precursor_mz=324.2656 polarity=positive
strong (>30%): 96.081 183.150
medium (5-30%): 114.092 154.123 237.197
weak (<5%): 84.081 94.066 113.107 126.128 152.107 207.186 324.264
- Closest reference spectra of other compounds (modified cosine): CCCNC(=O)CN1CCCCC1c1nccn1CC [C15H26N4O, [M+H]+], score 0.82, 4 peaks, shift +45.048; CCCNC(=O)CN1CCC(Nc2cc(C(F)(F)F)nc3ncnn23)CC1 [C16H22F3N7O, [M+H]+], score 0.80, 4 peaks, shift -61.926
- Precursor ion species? [M+H]+
- Candidate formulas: C11H33N9S (+1.1 ppm), C18H33N3O2 (+3.2 ppm), C13H31F2N7 (-8.0 ppm), C11H30FN9O (+8.0 ppm), C23H33N (-9.2 ppm); 7 CHNOPSFCl formulas within 10 ppm
- From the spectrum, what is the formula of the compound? C18H33N3O2
- Elemental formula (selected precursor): C18H34N3O2+
- Write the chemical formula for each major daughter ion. 237.197 C14H25N2O+; 207.186 C13H23N2+; 183.150 C10H19N2O+; 154.123 C9H16NO+; 114.092 C6H12NO+; 113.107 C6H13N2+; 96.081 C6H10N+
- Which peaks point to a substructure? 84.081 = tetrahydropyridinium (piperidine type)
- What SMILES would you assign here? CC1CC(C)CN(C(=O)CN2CCCC(NC(=O)C(C)C)C2)C1
- Instrument: Bruker timsTOF Pro 2
- CE: 40 eV
- CCS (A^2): 186.8
